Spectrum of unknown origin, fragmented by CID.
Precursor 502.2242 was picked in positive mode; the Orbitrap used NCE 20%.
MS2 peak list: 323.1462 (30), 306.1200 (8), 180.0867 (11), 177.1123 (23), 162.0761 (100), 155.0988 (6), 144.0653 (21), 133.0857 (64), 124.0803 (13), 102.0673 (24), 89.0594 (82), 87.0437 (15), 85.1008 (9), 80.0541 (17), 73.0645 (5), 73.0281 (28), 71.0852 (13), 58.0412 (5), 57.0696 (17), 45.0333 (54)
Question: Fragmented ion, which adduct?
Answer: [M+H]+
Question: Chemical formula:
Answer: C18H35N3O13
Question: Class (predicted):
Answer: Organooxygen compounds / Carbohydrates and carbohydrate conjugates
Question: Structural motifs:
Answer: alcohol; primary amine; glycoside
Question: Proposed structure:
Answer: NC1C(OC2C(CO)OC(OC3C(CO)OC(O)C(N)C3O)C(N)C2O)OC(CO)C(O)C1O
Question: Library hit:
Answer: D-Glucosaminide
Question: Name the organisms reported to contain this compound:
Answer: Mycosphaerella pinodes
